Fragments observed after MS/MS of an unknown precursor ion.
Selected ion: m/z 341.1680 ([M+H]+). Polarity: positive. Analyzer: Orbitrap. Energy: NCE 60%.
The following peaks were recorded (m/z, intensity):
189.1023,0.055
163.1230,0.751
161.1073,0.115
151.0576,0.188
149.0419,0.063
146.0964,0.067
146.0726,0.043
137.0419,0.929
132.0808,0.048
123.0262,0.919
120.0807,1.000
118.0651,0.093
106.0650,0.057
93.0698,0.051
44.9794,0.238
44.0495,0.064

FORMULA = C20H24N2OS
SMILES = Cc1ccc(SCCC(=O)N2CCN(c3ccccc3)CC2)cc1
